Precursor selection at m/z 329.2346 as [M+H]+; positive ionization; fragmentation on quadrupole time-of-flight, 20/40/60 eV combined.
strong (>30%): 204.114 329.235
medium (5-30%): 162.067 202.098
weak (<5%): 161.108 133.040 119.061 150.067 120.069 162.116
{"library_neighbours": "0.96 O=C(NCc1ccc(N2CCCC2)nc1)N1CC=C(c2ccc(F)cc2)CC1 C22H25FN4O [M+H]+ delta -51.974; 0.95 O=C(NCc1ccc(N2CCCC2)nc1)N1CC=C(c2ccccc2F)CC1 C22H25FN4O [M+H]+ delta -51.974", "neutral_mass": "328.2263", "formula": "C19H28N4O", "fragments": "204.114 C11H14N3O+; 202.098 C11H12N3O+; 162.067 C8H8N3O+", "smiles": "c1(N2CCCC2)ccc(CNC(=O)N(C2CCCC2)C2CC2)cn1"}
